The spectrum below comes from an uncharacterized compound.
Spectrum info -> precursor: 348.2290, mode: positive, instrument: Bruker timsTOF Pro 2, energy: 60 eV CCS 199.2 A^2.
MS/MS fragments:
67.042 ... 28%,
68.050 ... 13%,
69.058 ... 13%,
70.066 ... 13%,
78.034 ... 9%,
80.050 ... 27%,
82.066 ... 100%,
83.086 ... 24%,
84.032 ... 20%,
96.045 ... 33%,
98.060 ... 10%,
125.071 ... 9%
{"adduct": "[M+H]+", "neutral_mass": "347.2209", "precursor_ion": "C19H30N3O3+", "fragments": "96.045 C5H6NO+, 82.066 C5H8N+, 67.042 C4H5N+", "diagnostic_ions": "70.066 = pyrrolinium (proline/pyrrolidine immonium)", "formula": "C19H29N3O3", "rdbe": "7", "groups": "amide, piperidine, pyrrolidine", "smiles": "N(C(=O)CC(=O)NCC1CC1)C1C2CN(C(=O)C(C)(C)C(=C)C)CC21"}
